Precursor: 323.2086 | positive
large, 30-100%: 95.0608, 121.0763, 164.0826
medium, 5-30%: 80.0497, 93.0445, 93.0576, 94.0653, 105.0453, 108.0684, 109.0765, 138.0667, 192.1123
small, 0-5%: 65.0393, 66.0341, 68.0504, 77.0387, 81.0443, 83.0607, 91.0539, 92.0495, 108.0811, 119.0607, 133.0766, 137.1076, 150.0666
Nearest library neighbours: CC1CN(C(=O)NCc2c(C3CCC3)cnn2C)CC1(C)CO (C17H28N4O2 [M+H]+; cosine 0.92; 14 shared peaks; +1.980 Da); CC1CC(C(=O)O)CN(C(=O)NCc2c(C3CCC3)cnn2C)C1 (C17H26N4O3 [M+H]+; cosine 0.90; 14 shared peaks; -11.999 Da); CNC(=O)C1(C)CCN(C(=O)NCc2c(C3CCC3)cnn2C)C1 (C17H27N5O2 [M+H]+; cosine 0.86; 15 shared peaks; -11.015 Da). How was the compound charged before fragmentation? [M+H]+. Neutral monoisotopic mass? 322.2005. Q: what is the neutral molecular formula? C16H26N4O3. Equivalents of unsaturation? 6. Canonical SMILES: COCC1CN(C(=O)NCc2c(C3CCC3)cnn2C)CCO1. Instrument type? Bruker timsTOF Pro 2. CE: 60 eV. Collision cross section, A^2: 180.6.
